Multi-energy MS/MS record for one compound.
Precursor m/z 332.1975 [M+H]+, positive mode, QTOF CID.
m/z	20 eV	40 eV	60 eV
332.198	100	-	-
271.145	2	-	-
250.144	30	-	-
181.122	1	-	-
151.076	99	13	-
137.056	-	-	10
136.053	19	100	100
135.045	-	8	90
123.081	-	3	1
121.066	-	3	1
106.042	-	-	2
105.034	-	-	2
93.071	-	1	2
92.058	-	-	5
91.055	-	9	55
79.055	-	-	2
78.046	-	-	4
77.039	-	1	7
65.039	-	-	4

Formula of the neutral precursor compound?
C18H25N3O3
Give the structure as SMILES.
COc1cccc(CN2CCOC(C)(c3cnn(C)c3)C2)c1OC
